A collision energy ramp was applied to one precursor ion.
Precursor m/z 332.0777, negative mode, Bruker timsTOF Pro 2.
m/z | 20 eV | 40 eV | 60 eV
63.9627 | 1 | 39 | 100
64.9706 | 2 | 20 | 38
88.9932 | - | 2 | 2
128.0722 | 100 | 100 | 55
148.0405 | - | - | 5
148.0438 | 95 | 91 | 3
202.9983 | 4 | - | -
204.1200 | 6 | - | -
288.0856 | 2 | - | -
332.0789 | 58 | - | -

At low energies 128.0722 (C6H10NO2-) dominates the spectrum; 63.9627 (O2S-) does so at high energies.
Adduct	[M-H]-
Fragments	148.0438 C5H10NO2S-; 128.0722 C6H10NO2-; 64.9706 HO2S-; 63.9627 O2S-
Formula	C14H17F2NO4S
Smiles	C(CS(=O)(=O)N1CCCC(C(=O)O)C1)c1c(F)cccc1F
